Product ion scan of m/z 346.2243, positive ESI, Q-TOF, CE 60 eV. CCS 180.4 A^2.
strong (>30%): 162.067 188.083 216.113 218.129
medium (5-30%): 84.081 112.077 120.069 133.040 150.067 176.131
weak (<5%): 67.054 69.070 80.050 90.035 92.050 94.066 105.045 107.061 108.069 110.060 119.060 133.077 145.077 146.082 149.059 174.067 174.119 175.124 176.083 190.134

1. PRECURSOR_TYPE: [M+H]+
2. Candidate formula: C18H27N5O2
3. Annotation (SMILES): NC(=O)C1CCN(C(=O)NCc2ccnc(N3CCCCC3)c2)CC1
